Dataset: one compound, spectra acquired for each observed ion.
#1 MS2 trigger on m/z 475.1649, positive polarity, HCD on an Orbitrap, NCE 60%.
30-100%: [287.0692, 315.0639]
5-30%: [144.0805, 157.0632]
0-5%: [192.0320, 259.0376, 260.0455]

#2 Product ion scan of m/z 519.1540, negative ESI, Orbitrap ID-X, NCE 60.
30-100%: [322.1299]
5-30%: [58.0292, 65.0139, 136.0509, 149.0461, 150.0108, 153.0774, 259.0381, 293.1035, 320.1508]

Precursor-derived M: 474.1576 from 475.1649 as [M+H]+; 474.1558 from 519.1540 as [M+HCOO]-.
Formula: C25H23ClN6O2
Fragments: from the [M+HCOO]- precursor, 322.1299 C17H16N5O2-; 293.1035 C16H13N4O2-; 149.0461 C6H5N4O-; 58.0292 C2H4NO-
Smiles: O=C(CCCc1nnc2c(=O)n(-c3ccc(Cl)cc3)ccn12)NCCc1c[nH]c2ccccc12
Name: 4-[7-(4-CHLOROPHENYL)-8-OXO-7H,8H-[1,2,4]TRIAZOLO[4,3-A]PYRAZIN-3-YL]-N-[2-(1H-INDOL-3-YL)ETHYL]BUTANAMIDE
